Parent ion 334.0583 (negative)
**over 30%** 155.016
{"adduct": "[M-H]-", "neutral_mass": "335.0650", "formula": "C16H17NO3S2", "smiles": "COc1cccc(C(=S)NCS(=O)(=O)c2ccc(C)cc2)c1", "name": "3-methoxy-N-[(4-methylphenyl)sulfonylmethyl]benzenecarbothioamide", "instrument": "Orbitrap ID-X", "collision_energy": "15% (normalized)"}
